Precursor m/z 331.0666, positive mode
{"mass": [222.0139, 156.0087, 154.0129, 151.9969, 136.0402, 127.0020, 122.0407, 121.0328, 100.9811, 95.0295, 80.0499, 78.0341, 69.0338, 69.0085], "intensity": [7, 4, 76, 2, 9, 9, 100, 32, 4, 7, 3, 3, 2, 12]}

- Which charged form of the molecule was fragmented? [M+H]+
- What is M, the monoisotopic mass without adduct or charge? 330.0587
- Based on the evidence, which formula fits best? C15H11FN4O2S
- Predicted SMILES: c1(NC(=O)c2cc(C3CC3)on2)nc(-c2ccc(F)cc2)ns1
- Instrument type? Bruker timsTOF Pro 2
- CE: 60 eV
- Collision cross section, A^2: 175.9
